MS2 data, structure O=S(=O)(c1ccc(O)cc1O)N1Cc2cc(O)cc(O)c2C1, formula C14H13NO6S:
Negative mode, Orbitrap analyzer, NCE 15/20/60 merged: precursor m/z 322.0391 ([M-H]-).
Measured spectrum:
172.9912 100 C6H5O4S-
109.0290 33 C6H5O2-
65.0392 16 C5H5-
67.0185 9
322.0395 4 C14H12NO6S-
41.0028 2
123.0084 2
